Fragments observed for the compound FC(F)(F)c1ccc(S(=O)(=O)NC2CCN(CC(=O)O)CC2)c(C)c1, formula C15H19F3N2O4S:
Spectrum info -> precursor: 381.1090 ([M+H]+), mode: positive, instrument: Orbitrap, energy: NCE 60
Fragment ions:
{44.0493, 270}, {55.0540, 999}, {60.0442, 346}, {68.0492, 238}, {83.0726, 291}, {88.0390, 540}, {96.0804, 960}, {111.0913, 210}
